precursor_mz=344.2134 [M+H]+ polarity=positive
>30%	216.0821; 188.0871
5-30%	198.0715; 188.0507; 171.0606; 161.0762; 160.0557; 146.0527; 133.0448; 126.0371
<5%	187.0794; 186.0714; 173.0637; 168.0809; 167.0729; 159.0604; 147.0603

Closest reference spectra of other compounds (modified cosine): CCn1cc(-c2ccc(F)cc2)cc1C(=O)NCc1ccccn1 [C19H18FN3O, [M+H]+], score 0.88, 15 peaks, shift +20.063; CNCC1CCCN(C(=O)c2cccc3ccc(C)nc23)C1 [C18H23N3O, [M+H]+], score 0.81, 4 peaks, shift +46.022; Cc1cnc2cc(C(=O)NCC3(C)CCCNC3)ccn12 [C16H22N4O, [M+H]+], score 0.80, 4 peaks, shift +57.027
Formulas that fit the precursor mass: C20H26FN3O (+0.4 ppm), C12H30FN5O3S (+2.3 ppm), C17H27F2N3O2 (-2.9 ppm), C13H23F2N9 (+4.9 ppm), C10H27F2N9S (-4.9 ppm); 13 CHNOPSFCl formulas within 5 ppm
MolecularFormula: C20H26FN3O
Assign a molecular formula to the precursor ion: C20H27FN3O+
Give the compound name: 1-[1-ETHYL-4-(4-FLUOROPHENYL)-1H-PYRROLE-2-CARBONYL]-4-PROPYLPIPERAZINE
Putative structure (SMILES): CCCN1CCN(C(=O)c2cc(-c3ccc(F)cc3)cn2CC)CC1
Instrument: Orbitrap ID-X
Collision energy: NCE 60%
